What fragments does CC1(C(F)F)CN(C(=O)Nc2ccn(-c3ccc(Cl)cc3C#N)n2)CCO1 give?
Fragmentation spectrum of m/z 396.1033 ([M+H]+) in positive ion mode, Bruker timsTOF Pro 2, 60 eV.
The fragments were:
major, above 30% of base peak at m/z 74.0043	100.0192 [C4H3FNO+]	134.0776 [C6H10F2N+]	152.0899 [C6H12F2NO+]	182.0587	202.0166 [C10H5ClN3+]	245.0238.
moderate, 5-30% at m/z 70.0288 [C3H4NO+]	89.0401 [C4H6FO+]	108.0630 [C4H8F2N+]	114.0357	150.0106	177.0220	178.0685 [C7H10F2NO2+]	190.0165 [C9H5ClN3+]	210.0547.
CCS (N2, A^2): 189.6
